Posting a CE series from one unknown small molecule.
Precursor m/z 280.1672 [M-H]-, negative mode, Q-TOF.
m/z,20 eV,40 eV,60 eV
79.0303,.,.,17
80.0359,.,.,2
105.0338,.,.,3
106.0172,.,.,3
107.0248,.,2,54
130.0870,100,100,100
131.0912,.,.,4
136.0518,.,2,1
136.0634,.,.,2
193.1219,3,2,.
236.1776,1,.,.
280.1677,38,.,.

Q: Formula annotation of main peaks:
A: 130.0870 C6H12NO2-, 107.0248 C5H3N2O-, 79.0303 C4H3N2-
Q: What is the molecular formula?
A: C14H23N3O3
Q: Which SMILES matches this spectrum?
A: CCC(C)C(NC(=O)Cc1ccn(C(C)C)n1)C(=O)O
Q: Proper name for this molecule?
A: 3-methyl-2-{2-[1-(propan-2-yl)-1H-pyrazol-3-yl]acetamido}pentanoic acid
